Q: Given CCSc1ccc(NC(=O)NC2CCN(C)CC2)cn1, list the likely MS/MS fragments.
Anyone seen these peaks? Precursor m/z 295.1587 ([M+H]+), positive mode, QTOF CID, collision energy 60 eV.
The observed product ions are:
70.0659 201 C4H8N+
91.0296 144 C5H3N2+
98.0971 548 C6H12N+
119.0242 999 C6H3N2O+
125.0172 63 C5H5N2S+
152.0047 70 C6H4N2OS+
153.0123 723 C6H5N2OS+
